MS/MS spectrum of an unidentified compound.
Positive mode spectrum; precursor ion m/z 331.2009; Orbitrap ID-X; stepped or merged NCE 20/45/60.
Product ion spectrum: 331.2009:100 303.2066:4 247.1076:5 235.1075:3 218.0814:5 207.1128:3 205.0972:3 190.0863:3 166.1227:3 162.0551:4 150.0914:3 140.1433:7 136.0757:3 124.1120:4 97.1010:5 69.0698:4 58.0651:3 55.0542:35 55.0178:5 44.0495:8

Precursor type [M+H]+; M(neutral) = 331.2009 - 1.0073 = 330.1936 Da.
14 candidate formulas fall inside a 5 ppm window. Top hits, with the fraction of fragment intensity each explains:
C14H27ClN6O +0.4 ppm, 82%
C9H24F2N8O3 -1.0 ppm, 78%
C19H26N2O3 -2.2 ppm, 100%
C10H28FN6O3P -2.5 ppm, 84%
C12H26N8OS -4.3 ppm, 77%
Best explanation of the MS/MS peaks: C19H26N2O3 (-2.2 ppm, RDBE 8).
Identify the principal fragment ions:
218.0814 C12H12NO3+, loss of C7H15N
140.1433 C9H18N+, loss of C10H9NO3
55.0542 C4H7+, loss of C15H20N2O3
55.0178 C3H3O+, loss of C16H24N2O2
44.0495 C2H6N+, loss of C17H21NO3
Hence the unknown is C1C(=O)N(c2ccc(OCC)cc2)C(=O)C1N1CCCCC1CC, corresponding to C19H26N2O3.
